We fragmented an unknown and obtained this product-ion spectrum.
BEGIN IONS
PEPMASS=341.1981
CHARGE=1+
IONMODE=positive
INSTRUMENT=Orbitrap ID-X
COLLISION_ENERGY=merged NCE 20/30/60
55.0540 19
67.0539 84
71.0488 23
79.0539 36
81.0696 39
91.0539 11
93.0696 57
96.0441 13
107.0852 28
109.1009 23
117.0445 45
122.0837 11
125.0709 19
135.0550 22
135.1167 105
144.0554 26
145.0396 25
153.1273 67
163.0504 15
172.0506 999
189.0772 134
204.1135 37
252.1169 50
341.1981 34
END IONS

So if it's [M+H]+, the molecule itself is 341.1981 - 1.0073 = 340.1908 Da.
Formula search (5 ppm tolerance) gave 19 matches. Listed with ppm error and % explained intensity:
C16H25FN4O3 -0.7 ppm, 35%
C11H26ClFN8O +1.8 ppm, 75%
C10H26FN8O2P +2.3 ppm, 90%
C19H24N4O2 +2.6 ppm, 97%
Formula C19H24N4O2 matches the most product ion signal (+2.6 ppm, 10 rings plus double bonds).
Assign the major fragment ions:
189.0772 C9H9N4O+, loss of C10H16O
172.0506 C9H6N3O+, loss of C10H19NO
153.1273 C10H17O+, loss of C9H8N4O
135.1167 C10H15+, loss of C9H10N4O2
117.0445 C7H5N2+, loss of C12H20N2O2
93.0696 C7H9+, loss of C12H16N4O2
67.0539 C5H7+, loss of C14H18N4O2
Give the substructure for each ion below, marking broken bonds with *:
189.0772 *NC(=O)c1cccnc1-n1cccn1
172.0506 *C(=O)c1cccnc1-n1cccn1
153.1273 *C1CCOC2(CCCCC2)C1
93.0696 *CC1(*)CCCCC1
This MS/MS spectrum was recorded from O=C(NC1CCOC2(CCCCC2)C1)c1cccnc1-n1cccn1, which has the formula C19H24N4O2.
